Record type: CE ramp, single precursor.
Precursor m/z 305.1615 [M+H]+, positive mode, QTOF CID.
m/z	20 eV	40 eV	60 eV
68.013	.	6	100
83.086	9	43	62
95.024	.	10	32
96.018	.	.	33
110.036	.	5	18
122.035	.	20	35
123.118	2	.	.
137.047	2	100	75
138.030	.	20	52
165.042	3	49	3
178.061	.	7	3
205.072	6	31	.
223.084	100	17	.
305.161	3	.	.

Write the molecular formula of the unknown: C15H20N4O3. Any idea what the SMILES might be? CCC(OC1CCCCC1)c1nc(-c2cc(O)ncn2)no1.
